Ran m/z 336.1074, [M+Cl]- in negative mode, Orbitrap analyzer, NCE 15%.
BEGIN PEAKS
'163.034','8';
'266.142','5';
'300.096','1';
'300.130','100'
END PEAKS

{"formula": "C15H19N5S", "fragments": "300.130 C15H18N5S-, 163.034 C8H7N2S-", "rdbe": "9", "groups": "aniline nitrogen, benzene ring", "smiles": "Cc1ccc(NC(=S)NN(C)c2nc(C)cnc2C)cc1"}
